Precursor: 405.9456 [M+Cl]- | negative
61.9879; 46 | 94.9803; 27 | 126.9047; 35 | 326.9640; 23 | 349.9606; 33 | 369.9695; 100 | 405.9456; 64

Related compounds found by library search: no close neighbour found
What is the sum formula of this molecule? C9H11FIN3O4
Calculated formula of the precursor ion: C9H11ClFIN3O4-
Interpreted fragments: 369.9695 C9H10FIN3O4-, 326.9640 C8H9FIN2O3-, 126.9047 I-
Name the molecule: Fiacitabine
Structure, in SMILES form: Nc1nc(=O)n(C2OC(CO)C(O)C2F)cc1I
Instrument: Orbitrap ID-X
CE: NCE 20%
